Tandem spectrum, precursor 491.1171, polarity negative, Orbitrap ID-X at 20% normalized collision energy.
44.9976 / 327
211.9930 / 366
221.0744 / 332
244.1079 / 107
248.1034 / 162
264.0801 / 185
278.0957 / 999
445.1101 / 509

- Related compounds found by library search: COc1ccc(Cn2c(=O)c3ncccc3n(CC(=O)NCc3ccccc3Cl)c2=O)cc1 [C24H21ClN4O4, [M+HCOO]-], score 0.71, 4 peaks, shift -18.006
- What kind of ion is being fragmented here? [M+HCOO]-
- Which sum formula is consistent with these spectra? C21H23ClN4O3S
- Ion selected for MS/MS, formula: C22H24ClN4O5S-
- Top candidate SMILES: CCCc1cnc2c(c1SCC(=O)NCc1ccccc1Cl)c(=O)n(C)c(=O)n2C
